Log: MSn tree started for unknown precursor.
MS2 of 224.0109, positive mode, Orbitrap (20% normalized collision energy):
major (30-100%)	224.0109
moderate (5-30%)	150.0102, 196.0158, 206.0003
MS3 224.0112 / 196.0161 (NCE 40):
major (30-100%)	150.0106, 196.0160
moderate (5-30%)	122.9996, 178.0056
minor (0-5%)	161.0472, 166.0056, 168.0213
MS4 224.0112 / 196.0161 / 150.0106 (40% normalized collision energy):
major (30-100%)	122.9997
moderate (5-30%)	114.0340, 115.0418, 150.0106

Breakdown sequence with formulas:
C10H7ClNO3+, minus CO gives C9H7ClNO2+, minus CH2O2 gives C8H5ClN+
{"adduct": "[M+H]+", "formula": "C10H6ClNO3", "smiles": "O=C(O)c1ncoc1-c1ccccc1Cl"}
